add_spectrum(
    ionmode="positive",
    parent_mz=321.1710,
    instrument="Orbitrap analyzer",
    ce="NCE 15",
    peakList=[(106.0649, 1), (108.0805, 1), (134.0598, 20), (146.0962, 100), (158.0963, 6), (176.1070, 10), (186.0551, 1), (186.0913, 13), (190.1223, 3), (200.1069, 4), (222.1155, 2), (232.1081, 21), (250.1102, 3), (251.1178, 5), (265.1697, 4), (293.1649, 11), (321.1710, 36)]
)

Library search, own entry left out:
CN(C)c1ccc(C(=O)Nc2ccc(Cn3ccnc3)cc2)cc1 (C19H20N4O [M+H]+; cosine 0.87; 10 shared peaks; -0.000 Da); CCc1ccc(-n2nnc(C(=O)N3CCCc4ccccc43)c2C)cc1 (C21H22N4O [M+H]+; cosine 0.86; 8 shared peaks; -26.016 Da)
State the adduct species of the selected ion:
[M+H]+
Possible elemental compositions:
C19H20N4O (0.0 ppm), C16H21FN4O2 (-3.5 ppm), C12H17FN10 (+4.9 ppm), C16H26F2O2S (+4.9 ppm); 15 CHNOPSFCl formulas within 5 ppm
Elemental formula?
C19H20N4O
Interpreted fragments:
134.0598 C8H8NO+
Identify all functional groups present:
amide; benzene ring
Top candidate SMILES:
CCCc1c(C(=O)N(C)c2ccccc2)nnn1-c1ccccc1
